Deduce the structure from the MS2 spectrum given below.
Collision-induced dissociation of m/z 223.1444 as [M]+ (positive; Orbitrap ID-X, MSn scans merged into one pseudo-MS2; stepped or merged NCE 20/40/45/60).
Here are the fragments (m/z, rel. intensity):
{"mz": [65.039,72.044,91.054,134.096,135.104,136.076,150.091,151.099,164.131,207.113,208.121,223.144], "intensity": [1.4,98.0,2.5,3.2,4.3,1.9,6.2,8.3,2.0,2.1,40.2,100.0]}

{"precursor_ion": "C12H19N2O2+", "fragments": "208.121 C11H16N2O2+, 151.099 C9H13NO+, 150.091 C9H12NO+, 135.104 C9H13N+, 134.096 C9H12N+, 72.044 C3H6NO+", "neutral_losses": "CH3 (a methyl radical) to 208.121", "formula": "C12H19N2O2+", "class": "Phenoxy compounds", "groups": "quaternary ammonium, carbamate, benzene ring", "name": "Neostigmine", "smiles": "CN(C)C(=O)Oc1cccc([N+](C)(C)C)c1"}
